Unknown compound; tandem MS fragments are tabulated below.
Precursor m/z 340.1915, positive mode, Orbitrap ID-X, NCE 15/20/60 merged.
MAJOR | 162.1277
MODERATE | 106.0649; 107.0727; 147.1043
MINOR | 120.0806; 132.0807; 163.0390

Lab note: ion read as [M+H]+, so M = 340.1915 - 1.0073 = 339.1842 Da.
Of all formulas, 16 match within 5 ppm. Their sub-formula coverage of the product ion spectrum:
C18H26FNO4 -1.1 ppm, 100%
C21H25NO3 +2.3 ppm, 100%
C19H27F2NS +2.9 ppm, 100%
Equal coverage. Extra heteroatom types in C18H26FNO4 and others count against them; C21H25NO3 stands (+2.3 ppm, RDBE 10).
Fragment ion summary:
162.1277 C11H16N+, loss of C10H10O3
147.1043 C10H13N+, loss of C11H13O3
120.0806 C8H10N+, loss of C13H16O3
107.0727 C7H9N+, loss of C14H17O3
106.0649 C7H8N+, loss of C14H18O3
Substructure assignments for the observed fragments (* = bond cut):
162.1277 *C(Nc1ccc(C)cc1)C(C)C
120.0806 *C(*)Nc1ccc(C)cc1
107.0727 *Nc1ccc(C)cc1
106.0649 *Nc1ccc(C)cc1
Verdict: C(CC(=O)c1ccc(C(=O)OC)cc1)(Nc1ccc(C)cc1)C(C)C (formula C21H25NO3).
Other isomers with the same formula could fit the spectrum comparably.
